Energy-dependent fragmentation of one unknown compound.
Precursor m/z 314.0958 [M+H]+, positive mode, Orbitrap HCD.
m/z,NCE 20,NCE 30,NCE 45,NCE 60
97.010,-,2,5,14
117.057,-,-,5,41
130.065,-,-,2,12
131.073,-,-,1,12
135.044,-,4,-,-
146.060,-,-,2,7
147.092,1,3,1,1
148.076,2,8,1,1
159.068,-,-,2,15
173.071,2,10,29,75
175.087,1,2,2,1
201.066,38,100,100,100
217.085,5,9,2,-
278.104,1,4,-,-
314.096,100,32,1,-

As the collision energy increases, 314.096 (C16H16N3O2S+) gives way to 201.066 (C11H9N2O2+) as the dominant ion.
fragments	201.066 C11H9N2O2+, 173.071 C10H9N2O+, 159.068 C10H9NO+, 131.073 C9H9N+, 130.065 C9H8N+, 117.057 C8H7N+, 97.010 C5H5S+
formula	C16H15N3O2S
smiles	s1cccc1CNC(=O)NCc1ccnc(-c2ccco2)c1
